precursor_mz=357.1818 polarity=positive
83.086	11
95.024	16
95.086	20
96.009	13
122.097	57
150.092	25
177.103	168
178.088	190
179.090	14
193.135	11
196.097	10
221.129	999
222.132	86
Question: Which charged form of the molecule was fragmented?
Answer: [M+H]+
Question: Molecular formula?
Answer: C20H24N2O4
Question: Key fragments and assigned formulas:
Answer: 221.129 C12H17N2O2+, 178.088 C10H12NO2+, 177.103 C10H13N2O+, 122.097 C8H12N+
Question: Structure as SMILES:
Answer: C1CN(C(=O)c2coc(C3CCCCC3)n2)Cc2ccc(OC)cc2O1
Question: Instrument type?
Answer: Bruker timsTOF Pro 2
Question: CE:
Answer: 40 eV
Question: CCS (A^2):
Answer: 189.4
